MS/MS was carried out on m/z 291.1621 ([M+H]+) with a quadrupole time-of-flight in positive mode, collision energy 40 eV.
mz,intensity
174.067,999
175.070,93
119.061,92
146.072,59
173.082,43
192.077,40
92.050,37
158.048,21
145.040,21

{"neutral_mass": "290.1543", "precursor_ion": "C15H20FN4O+", "fragments": "174.067 C9H8N3O+; 173.082 C9H9N4+; 146.072 C8H8N3+; 119.061 C7H7N2+", "formula": "C15H19FN4O", "rdbe": "8", "groups": "amide; primary amine; pyridine; imidazole", "smiles": "NCc1ccc2nc(C(=O)NC3CCCCC3F)cn2c1"}
